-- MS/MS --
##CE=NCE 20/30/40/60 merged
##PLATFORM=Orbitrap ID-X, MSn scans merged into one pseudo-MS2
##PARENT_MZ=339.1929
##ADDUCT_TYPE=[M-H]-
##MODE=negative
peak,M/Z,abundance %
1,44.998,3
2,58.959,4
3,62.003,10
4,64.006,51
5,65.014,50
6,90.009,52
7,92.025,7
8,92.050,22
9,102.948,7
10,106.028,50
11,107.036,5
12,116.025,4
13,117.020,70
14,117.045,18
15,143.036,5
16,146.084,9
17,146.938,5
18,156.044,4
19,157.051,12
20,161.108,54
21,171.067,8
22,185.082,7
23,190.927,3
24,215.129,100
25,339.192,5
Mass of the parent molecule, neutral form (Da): 340.2012
Formulas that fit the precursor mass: C13H24F4N6 (+0.9 ppm), C18H24N6O (-2.9 ppm), C10H26ClFN10 (-3.7 ppm), C11H29N6O4P (+4.1 ppm), C15H33FN2OS2 (-4.9 ppm); 18 CHNOPSFCl formulas within 5 ppm
Candidate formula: C18H24N6O
Functional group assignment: amide, nitrile, pyrazole, pyrimidine
Structure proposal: O=C(Nc1c(C#N)cnn1-c1nc(C)cc(C)n1)C(CCC)CCC
